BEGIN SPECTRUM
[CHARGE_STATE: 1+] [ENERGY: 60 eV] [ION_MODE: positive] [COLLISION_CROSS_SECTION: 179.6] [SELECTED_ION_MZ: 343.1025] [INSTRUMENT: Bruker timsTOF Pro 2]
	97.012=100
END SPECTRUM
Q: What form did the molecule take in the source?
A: [M+H]+
Q: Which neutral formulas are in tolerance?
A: C17H15FN4OS (+0.5 ppm), C10H15N8O4P (-0.5 ppm), C17H12F2N4O2 (+7.0 ppm), C17H20F2OS2 (+8.4 ppm); 90 CHNOPSFCl formulas within 10 ppm
Q: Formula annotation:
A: C17H15FN4OS
Q: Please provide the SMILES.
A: O=C(c1cn(Cc2cccs2)nn1)N1CCc2ccc(F)cc2C1
Q: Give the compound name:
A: 7-fluoro-2-{1-[(thiophen-2-yl)methyl]-1H-1,2,3-triazole-4-carbonyl}-1,2,3,4-tetrahydroisoquinoline
